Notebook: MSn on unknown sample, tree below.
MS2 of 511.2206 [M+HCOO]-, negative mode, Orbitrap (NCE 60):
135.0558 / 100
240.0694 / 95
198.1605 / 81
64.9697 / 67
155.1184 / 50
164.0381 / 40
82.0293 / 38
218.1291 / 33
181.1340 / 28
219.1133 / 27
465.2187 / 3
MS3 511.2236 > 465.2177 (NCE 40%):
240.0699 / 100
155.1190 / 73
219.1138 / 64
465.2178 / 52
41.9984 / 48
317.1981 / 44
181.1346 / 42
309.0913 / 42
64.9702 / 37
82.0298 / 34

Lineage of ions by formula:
C23H35N4O7S- -(CH2O2)-> C22H33N4O5S-
What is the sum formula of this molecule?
C22H34N4O5S
Which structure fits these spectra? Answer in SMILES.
CCC(C)NC(=O)CN1CCN(C(=O)c2ccc(S(=O)(=O)NCC3CCCO3)cc2)CC1
